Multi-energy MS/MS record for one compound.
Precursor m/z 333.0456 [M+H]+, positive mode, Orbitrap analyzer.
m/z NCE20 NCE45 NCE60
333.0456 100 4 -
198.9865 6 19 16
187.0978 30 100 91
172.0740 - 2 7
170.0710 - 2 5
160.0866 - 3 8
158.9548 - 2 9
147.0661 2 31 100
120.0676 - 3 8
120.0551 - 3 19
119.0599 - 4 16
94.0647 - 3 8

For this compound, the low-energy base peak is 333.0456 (C13H14BrN6+) and the high-energy base peak is 147.0661 (C7H7N4+).
Q: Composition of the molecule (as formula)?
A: C13H13BrN6
Q: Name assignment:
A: 4-bromo-1-[(1-{pyrazolo[1,5-a]pyrazin-4-yl}azetidin-3-yl)methyl]-1H-pyrazole
Q: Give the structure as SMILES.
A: Brc1cnn(CC2CN(c3nccn4nccc34)C2)c1
